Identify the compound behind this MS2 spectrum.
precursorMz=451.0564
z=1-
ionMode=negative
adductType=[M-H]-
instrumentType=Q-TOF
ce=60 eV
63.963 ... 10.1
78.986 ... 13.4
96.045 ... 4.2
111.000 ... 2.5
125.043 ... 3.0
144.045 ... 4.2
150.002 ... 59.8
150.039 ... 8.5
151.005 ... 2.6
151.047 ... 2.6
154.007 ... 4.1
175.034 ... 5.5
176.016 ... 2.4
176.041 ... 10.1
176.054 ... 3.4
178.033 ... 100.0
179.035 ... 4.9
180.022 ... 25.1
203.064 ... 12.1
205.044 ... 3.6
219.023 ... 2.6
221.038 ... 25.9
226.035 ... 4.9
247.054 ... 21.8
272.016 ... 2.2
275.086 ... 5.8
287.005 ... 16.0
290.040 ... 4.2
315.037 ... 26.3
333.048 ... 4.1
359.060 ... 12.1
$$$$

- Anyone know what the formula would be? C20H21ClN2O4S2
- Structural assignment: O=C(Nc1sc2c(c1C(=O)NC1CCS(=O)(=O)C1)CCCC2)c1ccccc1Cl
- Structure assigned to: 2-(2-chlorobenzamido)-N-(1,1-dioxo-1lambda6-thiolan-3-yl)-4,5,6,7-tetrahydro-1-benzothiophene-3-carboxamide
